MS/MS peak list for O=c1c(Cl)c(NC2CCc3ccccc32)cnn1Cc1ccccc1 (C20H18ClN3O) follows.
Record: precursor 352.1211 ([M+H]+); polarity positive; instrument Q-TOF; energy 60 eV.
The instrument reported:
# LARGE (>30%)
91.0545 117.0702
# MEDIUM (5-30%)
115.0547
# SMALL (<5%)
65.0388
